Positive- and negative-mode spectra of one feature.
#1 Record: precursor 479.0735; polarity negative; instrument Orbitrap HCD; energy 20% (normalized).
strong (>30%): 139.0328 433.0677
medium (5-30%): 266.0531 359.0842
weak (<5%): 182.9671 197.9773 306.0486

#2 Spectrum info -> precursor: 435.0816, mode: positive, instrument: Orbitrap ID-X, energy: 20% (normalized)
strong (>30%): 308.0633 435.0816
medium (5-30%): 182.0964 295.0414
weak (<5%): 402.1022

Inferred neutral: 434.0753 from 479.0735 as [M+HCOO]-, 434.0743 from 435.0816 as [M+H]+
{"formula": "C18H19ClN6OS2", "fragments": "from the [M+HCOO]- precursor, 433.0677 C18H18ClN6OS2-", "smiles": "Cc1cc(C)nc(SCc2nnc(SCC(=O)Nc3cccc(Cl)c3)n2C)n1"}
